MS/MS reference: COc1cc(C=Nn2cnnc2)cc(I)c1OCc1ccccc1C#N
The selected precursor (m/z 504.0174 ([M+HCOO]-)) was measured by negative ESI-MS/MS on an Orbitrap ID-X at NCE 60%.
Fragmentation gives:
Abundant (> 30 %) | 44.9977
Less abundant (5–30 %) | 126.9042 68.0249 [C2H2N3-]
